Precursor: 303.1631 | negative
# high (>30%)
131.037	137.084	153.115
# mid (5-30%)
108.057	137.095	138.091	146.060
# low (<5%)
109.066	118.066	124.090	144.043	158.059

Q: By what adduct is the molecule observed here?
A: [M-H]-
Q: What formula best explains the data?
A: C16H21FN4O
Q: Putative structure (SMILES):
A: CC(C(=O)NCc1n[nH]c(C(C)(C)C)n1)c1ccccc1F
Q: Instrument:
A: Bruker timsTOF Pro 2
Q: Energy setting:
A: 60 eV
Q: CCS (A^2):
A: 181.4
